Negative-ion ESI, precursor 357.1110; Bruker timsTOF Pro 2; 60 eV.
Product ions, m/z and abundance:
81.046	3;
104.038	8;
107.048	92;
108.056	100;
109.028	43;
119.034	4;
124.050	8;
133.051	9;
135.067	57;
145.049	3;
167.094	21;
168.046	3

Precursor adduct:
[M-H]-
Neutral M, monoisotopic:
358.1197
Ion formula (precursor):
C18H18ClN4O2-
Fragment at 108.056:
C5H6N3-
The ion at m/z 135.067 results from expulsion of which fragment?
C12H11ClO2
Assigned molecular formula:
C18H19ClN4O2
Compute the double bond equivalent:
11
Substructures:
methoxy, tertiary amine, benzene ring, pyrrolidine, furan, aryl chloride
Inferred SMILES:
COC1CN(Cc2ccc(-c3ccccc3Cl)o2)CC1c1c[nH]nn1
